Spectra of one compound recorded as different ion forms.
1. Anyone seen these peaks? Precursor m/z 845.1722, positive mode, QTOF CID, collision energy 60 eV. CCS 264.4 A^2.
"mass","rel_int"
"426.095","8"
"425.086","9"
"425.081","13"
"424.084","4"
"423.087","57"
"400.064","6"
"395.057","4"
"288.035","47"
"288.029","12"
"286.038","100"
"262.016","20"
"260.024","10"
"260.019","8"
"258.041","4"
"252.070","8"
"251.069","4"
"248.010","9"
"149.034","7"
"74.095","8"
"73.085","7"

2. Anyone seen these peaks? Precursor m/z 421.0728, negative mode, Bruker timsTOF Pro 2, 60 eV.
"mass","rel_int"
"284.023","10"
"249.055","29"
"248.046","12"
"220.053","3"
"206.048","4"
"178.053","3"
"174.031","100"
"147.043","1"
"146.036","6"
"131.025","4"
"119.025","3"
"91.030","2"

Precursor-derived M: 422.0825 from 845.1722 as [2M+H]+, 422.0801 from 421.0728 as [M-H]-.
{"formula": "C18H19ClN4O4S", "fragments": "from the [2M+H]+ precursor, 286.038 C14H9ClN3O2+; 74.095 C4H12N+", "name": "4-chloro-3-(diethylsulfamoyl)-N-(2-oxo-2,3-dihydro-1H-1,3-benzodiazol-5-yl)benzamide", "smiles": "O=c1[nH]c2ccc(NC(=O)c3ccc(Cl)c(S(=O)(=O)N(CC)CC)c3)cc2[nH]1"}
